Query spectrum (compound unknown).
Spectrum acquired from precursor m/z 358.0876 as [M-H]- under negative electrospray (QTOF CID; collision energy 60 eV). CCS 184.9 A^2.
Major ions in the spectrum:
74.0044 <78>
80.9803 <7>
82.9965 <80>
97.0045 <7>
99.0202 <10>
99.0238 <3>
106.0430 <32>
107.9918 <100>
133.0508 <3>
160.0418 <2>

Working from [M-H]-: M = 358.0876 + 1.0073 = 359.0949 Da.
Even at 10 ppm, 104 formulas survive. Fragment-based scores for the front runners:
C10H17N9O2S2 +0.6 ppm, 100%
C14H18FN3O5S -0.7 ppm, 100%
C15H22NO5PS -2.1 ppm, 100%
C17H17N3O4S +2.5 ppm, 100%
C13H16F2N5O3P -2.8 ppm, 100%
Equally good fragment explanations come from C17H17N3O4S and C10H17N9O2S2. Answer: C17H17N3O4S, with +2.5 ppm error and RDBE 11.
Here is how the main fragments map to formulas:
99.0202 C3H3N2O2-, loss of C14H13NO2S
97.0045 C3HN2O2-, loss of C14H15NO2S
82.9965 C4H3S-, loss of C13H13N3O4
80.9803 C4HS-, loss of C13H15N3O4
Structural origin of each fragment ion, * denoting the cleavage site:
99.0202 *Cn1nc(*)oc1=O
97.0045 *Cn1nc(*)oc1=O
82.9965 *c1cccs1
80.9803 *c1cccs1
Verdict: COc1ccc(CCNC(=O)Cn2nc(-c3cccs3)oc2=O)cc1 (formula C17H17N3O4S).
